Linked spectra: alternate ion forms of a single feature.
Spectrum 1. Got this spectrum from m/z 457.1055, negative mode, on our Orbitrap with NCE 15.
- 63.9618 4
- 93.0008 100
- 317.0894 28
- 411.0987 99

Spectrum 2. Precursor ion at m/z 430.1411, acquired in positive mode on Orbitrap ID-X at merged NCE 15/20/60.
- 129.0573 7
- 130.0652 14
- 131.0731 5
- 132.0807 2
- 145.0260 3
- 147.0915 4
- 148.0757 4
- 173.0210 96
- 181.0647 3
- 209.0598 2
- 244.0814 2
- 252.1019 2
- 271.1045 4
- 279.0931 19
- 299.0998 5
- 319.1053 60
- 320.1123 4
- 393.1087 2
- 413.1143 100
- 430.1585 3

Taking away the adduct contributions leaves 412.1073 from 457.1055 as [M+HCOO]-; 412.1073 from 430.1411 as [M+NH4]+.
FORMULA: C19H19F3N2O3S
FRAGMENTS: from the [M+HCOO]- precursor, 411.0987 C19H18F3N2O3S-; 63.9618 O2S-
SMILES: CCS(=O)(=O)N1CCCc2cc(NC(=O)c3ccccc3C(F)(F)F)ccc21
